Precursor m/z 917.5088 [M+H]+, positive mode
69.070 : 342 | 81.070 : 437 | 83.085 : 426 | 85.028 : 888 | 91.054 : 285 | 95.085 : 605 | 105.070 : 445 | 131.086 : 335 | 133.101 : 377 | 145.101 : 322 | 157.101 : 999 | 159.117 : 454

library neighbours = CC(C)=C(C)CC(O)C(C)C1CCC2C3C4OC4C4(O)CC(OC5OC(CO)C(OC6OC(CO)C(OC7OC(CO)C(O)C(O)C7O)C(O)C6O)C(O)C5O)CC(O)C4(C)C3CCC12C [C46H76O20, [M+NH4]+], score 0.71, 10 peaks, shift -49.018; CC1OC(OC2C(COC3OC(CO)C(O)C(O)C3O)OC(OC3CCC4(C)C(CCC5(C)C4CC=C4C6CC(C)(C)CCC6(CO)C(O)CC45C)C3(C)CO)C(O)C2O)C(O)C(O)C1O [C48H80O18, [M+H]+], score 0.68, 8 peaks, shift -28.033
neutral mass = 916.5032
formula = C46H76O18
fragments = 85.028 C4H5O2+, 83.085 C6H11+, 81.070 C6H9+, 69.070 C5H9+
class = Steroids and steroid derivatives / Steroidal glycosides
smiles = CC(C)=C(C)CC(OC1OC(CO)C(O)C(O)C1O)C(C)C1CCC2C3CC=C4CC(OC5OC(COC6OC(CO)C(O)C(O)C6O)C(O)C(O)C5O)CC(O)C4(C)C3CCC12C
name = challenge-130
instrument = Orbitrap ID-X
collision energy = NCE 60%
